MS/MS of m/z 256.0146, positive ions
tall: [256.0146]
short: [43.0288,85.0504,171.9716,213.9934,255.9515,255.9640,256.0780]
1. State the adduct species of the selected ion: [M+H]+
2. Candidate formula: C9H7Cl2N5
3. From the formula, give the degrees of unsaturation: 8
4. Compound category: Benzene and substituted derivatives / Halobenzenes
5. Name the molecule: Irsogladine
6. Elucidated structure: c1(N)nc(N)nc(-c2cc(Cl)ccc2Cl)n1
7. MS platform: Orbitrap ID-X
8. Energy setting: NCE 20%
